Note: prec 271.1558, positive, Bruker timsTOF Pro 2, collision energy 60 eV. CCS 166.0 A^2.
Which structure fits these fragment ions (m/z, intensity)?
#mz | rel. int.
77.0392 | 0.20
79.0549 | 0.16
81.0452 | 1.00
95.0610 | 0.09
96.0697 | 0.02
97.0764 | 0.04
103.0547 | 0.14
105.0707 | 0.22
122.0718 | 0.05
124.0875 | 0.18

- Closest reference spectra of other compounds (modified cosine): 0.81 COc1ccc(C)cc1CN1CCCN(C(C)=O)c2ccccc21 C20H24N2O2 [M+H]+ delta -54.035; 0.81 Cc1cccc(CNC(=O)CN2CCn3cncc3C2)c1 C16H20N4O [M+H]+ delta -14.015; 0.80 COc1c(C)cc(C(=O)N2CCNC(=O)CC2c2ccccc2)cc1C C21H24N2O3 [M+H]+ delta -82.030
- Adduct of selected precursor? [M+H]+
- Anyone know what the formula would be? C15H18N4O
- Major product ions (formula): 105.0707 C8H9+; 81.0452 C4H5N2+; 77.0392 C6H5+
- What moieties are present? urea, benzene ring, imidazole
- Inferred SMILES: CC(NC(=O)N1CCn2cncc2C1)c1ccccc1
